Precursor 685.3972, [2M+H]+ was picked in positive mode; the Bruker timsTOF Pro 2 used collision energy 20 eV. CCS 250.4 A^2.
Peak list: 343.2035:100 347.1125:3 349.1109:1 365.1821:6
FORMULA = C20H26N2O3
FRAGMENTS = 343.2035 C20H27N2O3+
